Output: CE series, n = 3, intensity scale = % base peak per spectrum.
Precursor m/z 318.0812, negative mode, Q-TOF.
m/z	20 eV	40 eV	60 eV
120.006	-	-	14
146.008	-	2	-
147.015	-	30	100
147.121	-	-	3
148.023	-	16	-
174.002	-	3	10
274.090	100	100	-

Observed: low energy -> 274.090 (C15H16NO2S-) base peak; high energy -> 147.015 (C8H5NS-) base peak.
Question: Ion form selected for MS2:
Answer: [M-H]-
Question: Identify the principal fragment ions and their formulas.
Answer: 274.090 C15H16NO2S-, 174.002 C9H4NOS-, 148.023 C8H6NS-, 147.015 C8H5NS-
Question: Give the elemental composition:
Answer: C16H17NO4S
Question: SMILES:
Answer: O=C(COC1CCCC1)Nc1ccc2sc(C(=O)O)cc2c1
